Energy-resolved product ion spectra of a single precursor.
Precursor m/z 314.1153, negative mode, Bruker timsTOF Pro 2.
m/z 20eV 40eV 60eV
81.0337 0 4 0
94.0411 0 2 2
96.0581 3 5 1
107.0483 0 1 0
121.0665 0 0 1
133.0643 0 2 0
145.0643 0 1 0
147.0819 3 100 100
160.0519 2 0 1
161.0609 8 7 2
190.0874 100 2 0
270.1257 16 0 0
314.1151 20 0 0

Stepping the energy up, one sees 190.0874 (C11H12NO2-) lose its lead to 147.0819 (C10H11O-).
1. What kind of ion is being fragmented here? [M-H]-
2. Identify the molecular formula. C16H17N3O4
3. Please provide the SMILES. Cc1cc2c(cc1C)C(C(=O)Nc1ccn(CC(=O)O)n1)CO2
